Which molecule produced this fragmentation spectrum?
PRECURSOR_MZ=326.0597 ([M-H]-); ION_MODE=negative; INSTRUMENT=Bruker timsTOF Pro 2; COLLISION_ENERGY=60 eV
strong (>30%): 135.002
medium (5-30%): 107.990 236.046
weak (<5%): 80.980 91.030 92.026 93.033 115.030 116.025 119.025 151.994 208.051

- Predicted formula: C16H13N3O3S
- Proposed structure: COc1ccc(C(=O)NC(=O)CSc2cc(C#N)ccn2)cc1
